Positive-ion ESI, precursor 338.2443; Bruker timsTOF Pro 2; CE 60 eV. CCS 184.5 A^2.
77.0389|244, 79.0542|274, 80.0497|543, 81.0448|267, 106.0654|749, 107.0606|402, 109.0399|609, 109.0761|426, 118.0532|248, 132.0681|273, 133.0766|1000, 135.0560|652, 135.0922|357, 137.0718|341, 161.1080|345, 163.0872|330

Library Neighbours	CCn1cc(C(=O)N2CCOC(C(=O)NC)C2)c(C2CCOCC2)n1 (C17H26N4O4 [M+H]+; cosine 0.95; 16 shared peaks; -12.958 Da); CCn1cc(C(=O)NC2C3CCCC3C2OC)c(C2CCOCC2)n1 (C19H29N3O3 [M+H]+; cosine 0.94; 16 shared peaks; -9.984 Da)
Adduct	[M+H]+
Neutral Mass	337.2365
Candidate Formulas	C18H31N3O3 (+1.4 ppm), C16H28FN7 (-5.9 ppm), C11H28FN9O2 (+6.0 ppm); 16 CHNOPSFCl formulas within 10 ppm
Formula	C18H31N3O3
Fragments	161.1080 C10H13N2+, 135.0922 C8H11N2+, 135.0560 C7H7N2O+, 133.0766 C8H9N2+, 109.0761 C6H9N2+, 107.0606 C6H7N2+, 106.0654 C7H8N+, 80.0497 C5H6N+
Smiles	C1(c2nn(CC)cc2C(=O)NC(CC)C(O)C(C)C)CCOCC1
